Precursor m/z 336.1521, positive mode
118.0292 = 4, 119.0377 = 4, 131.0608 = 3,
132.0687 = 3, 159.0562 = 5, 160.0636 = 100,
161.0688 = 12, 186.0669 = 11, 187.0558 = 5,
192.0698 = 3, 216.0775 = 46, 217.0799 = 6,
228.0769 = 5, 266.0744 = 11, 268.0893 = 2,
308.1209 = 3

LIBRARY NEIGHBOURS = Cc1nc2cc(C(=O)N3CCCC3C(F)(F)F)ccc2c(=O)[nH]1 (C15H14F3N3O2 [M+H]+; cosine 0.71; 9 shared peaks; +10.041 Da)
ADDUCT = [M+H]+
CANDIDATE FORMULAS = C9H21ClF3N7O (0.0 ppm), C12H25N5O2S2 (-0.4 ppm), C17H19F2N3O2 (+0.9 ppm); 46 CHNOPSFCl formulas within 10 ppm
FORMULA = C17H19F2N3O2
FRAGMENTS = 266.0744 C12H10F2N3O2+; 228.0769 C12H10N3O2+; 216.0775 C11H10N3O2+; 160.0636 C9H8N2O+; 131.0608 C8H7N2+
SMILES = c1(=O)[nH]c(C)nc2cc(C(=O)N(CC(F)F)CC3CCC3)ccc12
INSTRUMENT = Bruker timsTOF Pro 2
COLLISION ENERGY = 60 eV
CCS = 185.7
